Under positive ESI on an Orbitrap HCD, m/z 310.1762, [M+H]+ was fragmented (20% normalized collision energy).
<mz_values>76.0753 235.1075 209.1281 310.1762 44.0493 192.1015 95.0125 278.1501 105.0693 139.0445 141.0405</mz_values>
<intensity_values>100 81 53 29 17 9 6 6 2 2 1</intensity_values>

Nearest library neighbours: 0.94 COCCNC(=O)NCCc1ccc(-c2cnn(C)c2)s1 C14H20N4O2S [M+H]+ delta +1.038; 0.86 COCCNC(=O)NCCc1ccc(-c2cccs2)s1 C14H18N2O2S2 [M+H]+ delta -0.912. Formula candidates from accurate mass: C15H23N3O4 (+0.2 ppm), C13H25F2N3OS (+0.9 ppm), C8H20F5N7 (-3.6 ppm), C18H22F3N (-4.9 ppm); 10 CHNOPSFCl formulas within 5 ppm. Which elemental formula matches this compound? C15H23N3O4. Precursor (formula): C15H24N3O4+. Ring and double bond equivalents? 6. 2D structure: COCCNC(=O)NCC1CCN(C(=O)c2ccoc2)CC1.
